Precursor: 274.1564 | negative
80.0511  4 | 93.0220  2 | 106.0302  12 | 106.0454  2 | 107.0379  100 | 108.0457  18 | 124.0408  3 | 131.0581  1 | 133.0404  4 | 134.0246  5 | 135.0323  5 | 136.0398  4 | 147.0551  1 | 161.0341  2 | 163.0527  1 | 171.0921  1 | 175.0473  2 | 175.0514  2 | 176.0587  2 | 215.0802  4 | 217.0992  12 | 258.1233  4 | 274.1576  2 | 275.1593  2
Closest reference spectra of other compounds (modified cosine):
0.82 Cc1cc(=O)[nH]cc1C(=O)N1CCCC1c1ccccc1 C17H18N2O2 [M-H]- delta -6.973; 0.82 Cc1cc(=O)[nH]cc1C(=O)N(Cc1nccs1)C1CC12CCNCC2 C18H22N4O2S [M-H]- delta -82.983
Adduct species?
[M-H]-
Formula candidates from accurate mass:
C15H21N3O2 (+1.1 ppm), C12H22FN3O3 (-3.1 ppm), C13H26NO3P (-4.9 ppm), C10H21F4N3O (+5.8 ppm); 9 CHNOPSFCl formulas within 10 ppm
State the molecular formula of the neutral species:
C15H21N3O2
Assigned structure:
Cc1cc(=O)[nH]cc1C(=O)N1CC2CN(C)CC2(C)C1
MS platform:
Bruker timsTOF Pro 2
CE:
60 eV
Collision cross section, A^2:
172.0
